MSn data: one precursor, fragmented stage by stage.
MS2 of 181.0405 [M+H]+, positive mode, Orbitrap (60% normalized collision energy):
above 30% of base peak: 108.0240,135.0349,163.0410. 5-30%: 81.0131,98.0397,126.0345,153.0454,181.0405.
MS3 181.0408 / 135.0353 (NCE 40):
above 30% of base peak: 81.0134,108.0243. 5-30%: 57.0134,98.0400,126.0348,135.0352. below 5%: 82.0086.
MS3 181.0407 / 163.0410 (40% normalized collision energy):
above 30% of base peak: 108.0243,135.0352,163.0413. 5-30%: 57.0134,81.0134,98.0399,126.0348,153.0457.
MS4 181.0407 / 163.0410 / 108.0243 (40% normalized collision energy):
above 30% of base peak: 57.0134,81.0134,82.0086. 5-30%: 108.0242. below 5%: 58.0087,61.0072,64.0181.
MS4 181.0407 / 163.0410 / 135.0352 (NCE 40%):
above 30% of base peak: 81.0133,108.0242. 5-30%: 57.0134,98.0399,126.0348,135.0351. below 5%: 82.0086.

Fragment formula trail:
C8H6FN2O2+, minus CH2O2 gives C7H4FN2+
FORMULA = C8H5FN2O2
NAME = 6-fluoro-1H-1,3-benzodiazole-4-carboxylic acid
SMILES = O=C(O)c1cc(F)cc2[nH]cnc12
